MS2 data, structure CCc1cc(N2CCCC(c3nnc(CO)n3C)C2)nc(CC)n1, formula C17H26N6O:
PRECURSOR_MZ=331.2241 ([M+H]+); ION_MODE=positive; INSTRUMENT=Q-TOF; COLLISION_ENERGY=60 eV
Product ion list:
245.176 100
190.134 39 C11H16N3+
135.092 29 C8H11N2+
180.113 29 C9H14N3O+
164.119 25 C9H14N3+
230.152 18
202.133 11 C12H16N3+
150.103 10 C8H12N3+
80.050 8 C5H6N+
218.165 8 C13H20N3+
121.076 8 C7H9N2+
94.066 7
CCS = 181.6
